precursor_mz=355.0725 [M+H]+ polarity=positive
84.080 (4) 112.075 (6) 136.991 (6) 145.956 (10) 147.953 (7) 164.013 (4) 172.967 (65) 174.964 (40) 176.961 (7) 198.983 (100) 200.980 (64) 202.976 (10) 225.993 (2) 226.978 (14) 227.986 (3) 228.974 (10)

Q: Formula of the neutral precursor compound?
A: C15H16Cl2N4O2
Q: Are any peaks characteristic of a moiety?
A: 84.080 = tetrahydropyridinium (piperidine type)
Q: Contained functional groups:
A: amide; lactam; pyridine; imidazole; aryl chloride
Q: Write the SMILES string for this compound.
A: CC1NC(=O)CCC1NC(=O)Cc1cn2cc(Cl)cc(Cl)c2n1
Q: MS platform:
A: Bruker timsTOF Pro 2
Q: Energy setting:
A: 60 eV
Q: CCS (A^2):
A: 178.1
